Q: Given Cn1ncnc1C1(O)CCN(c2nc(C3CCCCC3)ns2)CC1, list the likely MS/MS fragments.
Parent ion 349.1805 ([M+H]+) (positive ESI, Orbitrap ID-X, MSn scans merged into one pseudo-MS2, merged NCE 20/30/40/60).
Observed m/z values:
55.054/16[C4H7+] 59.990/25 75.001/29 83.085/16[C6H11+] 110.096/14 130.032/21 136.087/14[C7H10N3+] 142.069/26 184.090/97[C8H14N3S+] 196.090/100[C9H14N3S+] 266.132/98[C13H20N3OS+] 349.180/15[C16H25N6OS+].
